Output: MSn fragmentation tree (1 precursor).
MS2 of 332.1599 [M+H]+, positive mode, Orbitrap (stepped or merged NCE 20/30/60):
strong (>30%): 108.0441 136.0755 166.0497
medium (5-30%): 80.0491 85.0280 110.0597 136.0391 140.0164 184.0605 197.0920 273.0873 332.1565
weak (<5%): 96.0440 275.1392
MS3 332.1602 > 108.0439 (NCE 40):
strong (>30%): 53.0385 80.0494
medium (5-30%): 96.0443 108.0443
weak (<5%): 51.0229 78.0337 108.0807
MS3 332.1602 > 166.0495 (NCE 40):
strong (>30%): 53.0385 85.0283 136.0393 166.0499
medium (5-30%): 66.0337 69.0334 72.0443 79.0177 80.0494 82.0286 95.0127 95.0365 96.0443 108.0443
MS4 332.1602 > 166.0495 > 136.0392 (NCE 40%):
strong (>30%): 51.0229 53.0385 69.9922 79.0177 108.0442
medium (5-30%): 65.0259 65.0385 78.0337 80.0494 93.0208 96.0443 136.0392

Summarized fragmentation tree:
C17H22N3O4+ -(C11H16N2O3)-> C6H6NO+
C17H22N3O4+ -(C9H14N2O)-> C8H8NO3+ -(CH2O)-> C7H6NO2+
Molecular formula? C17H21N3O4. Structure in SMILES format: CCOc1ncccc1CN(C)C(=O)c1ccc(OC)nc1OC.
